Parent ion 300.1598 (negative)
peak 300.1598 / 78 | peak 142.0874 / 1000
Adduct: [M-H]-
Formula: C18H23NO3
Smiles: O=C(O)CC1CCCCN1C(=O)Cc1ccc2c(c1)CCC2
Name: 2-{1-[2-(2,3-dihydro-1H-inden-5-yl)acetyl]piperidin-2-yl}acetic acid
Instrument: Bruker timsTOF Pro 2
Collision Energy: 20 eV
Ccs: 186.8
